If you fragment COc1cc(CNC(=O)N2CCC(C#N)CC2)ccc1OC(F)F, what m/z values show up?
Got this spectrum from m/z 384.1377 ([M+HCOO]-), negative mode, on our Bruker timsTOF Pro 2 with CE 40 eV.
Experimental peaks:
high, > 30 %: [173.041; 200.054; 213.024; 228.049]
mid, 5–30 %: [107.062; 109.076; 145.017; 163.027]
Collision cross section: 187.7
